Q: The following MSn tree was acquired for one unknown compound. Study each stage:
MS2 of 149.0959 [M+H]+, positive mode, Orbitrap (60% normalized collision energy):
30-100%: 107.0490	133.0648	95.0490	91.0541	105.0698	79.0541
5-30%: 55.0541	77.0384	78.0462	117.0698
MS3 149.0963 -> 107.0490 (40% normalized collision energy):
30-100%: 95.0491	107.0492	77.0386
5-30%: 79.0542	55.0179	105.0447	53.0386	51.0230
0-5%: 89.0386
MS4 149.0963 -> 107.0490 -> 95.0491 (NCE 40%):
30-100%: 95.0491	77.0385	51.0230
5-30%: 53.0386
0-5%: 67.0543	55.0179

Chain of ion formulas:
C10H13O+ -(C3H6)-> C7H7O+ -(C)-> C6H7O+
Question: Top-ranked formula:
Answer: C10H12O
Question: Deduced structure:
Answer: c1cc(C(C)C)cccc1=O
Question: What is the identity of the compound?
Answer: Nezukone
